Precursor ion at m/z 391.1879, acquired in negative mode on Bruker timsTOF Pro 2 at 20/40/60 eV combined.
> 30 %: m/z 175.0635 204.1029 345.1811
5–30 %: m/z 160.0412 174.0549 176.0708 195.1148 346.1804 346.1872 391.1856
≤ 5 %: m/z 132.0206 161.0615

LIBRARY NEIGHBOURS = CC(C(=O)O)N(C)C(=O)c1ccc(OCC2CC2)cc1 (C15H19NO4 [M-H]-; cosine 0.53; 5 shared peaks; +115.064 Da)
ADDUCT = [M+HCOO]-
NEUTRAL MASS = 346.1893
CANDIDATE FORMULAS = C19H26N2O4 (+1.3 ppm), C20H27FN2S (+5.2 ppm), C19H29ClF2O (+6.3 ppm), C11H27FN4O7 (+9.6 ppm); 39 CHNOPSFCl formulas within 10 ppm
FORMULA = C19H26N2O4
PRECURSOR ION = C20H27N2O6-
FRAGMENTS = 345.1811 C19H25N2O4-; 204.1029 C12H14NO2-; 174.0549 C10H8NO2-; 132.0206 C8H4O2-
SMILES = CCOc1cccc2cc(C(C)NC(=O)NC3CCOC(C)C3)oc12
NAME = 3-[1-(7-ethoxy-1-benzofuran-2-yl)ethyl]-1-(2-methyloxan-4-yl)urea
